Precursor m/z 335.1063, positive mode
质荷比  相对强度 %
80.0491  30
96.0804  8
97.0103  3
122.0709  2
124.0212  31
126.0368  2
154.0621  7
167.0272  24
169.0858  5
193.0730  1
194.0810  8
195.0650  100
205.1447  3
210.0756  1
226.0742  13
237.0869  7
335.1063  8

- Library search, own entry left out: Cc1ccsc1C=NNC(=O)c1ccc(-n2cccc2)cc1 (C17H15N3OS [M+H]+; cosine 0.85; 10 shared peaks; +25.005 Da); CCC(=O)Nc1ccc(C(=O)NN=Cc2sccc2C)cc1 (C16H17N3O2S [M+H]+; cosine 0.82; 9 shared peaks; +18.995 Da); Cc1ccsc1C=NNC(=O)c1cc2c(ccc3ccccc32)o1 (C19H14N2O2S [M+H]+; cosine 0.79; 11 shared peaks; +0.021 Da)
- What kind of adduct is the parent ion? [M+H]+
- MONOISOTOPIC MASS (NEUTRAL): 334.0987
- What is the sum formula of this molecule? C16H18N2O4S
- Major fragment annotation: 237.0869 C11H13N2O4+; 195.0650 C10H11O4+; 194.0810 C10H12NO3+; 167.0272 C7H7N2OS+; 124.0212 C6H6NS+
- Resolved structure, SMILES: COc1cc(C(=O)NN=Cc2ccsc2C)cc(OC)c1OC
- MS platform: Orbitrap ID-X
- Energy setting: 30% (normalized)
